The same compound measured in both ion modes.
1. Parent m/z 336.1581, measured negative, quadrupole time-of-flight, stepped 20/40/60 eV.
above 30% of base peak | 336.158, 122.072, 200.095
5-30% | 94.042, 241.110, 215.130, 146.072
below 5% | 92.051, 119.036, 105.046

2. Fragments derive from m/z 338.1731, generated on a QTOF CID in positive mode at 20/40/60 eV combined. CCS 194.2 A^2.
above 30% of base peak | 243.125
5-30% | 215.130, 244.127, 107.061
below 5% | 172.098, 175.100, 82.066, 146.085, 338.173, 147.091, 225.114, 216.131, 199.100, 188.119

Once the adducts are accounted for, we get 337.1654 from 336.1581 as [M-H]-, 337.1658 from 338.1731 as [M+H]+.
- Formula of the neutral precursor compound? C17H19N7O
- Which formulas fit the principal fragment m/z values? from the [M-H]- precursor, 241.110 C13H13N4O-, 215.130 C12H15N4-, 200.095 C10H10N5-, 122.072 C6H8N3-, 94.042 C4H4N3-
- Annotation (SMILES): Cc1cc(C)nc(-n2cc(C(=O)Nc3ccnnc3)c(C(C)C)n2)n1
